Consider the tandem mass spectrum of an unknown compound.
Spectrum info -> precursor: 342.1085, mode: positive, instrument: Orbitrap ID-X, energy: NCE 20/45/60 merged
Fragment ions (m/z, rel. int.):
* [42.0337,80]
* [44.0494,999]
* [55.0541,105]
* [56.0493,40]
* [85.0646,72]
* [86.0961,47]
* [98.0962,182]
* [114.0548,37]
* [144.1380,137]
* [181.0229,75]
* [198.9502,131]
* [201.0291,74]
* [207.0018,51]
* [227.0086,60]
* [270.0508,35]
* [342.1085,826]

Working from [M+H]+: M = 342.1085 - 1.0073 = 341.1012 Da.
Accurate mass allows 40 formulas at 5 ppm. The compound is C15H17F2N3O2S (+0.8 ppm, 8 rings plus double bonds).
What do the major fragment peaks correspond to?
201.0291 C8H7F2N2S+, loss of C7H11NO2
181.0229 C8H6FN2S+, loss of C7H12FNO2
98.0962 C6H12N+, loss of C9H6F2N2O2S
85.0646 C5H9O+, loss of C10H9F2N3OS
55.0541 C4H7+, loss of C11H11F2N3O2S
44.0494 C2H6N+, loss of C13H12F2N2O2S
42.0337 C2H4N+, loss of C13H14F2N2O2S
The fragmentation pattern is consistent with CN(CC1(C)COC1)C(=O)Nc1cccc2nc(C(F)F)sc12, formula C15H17F2N3O2S.
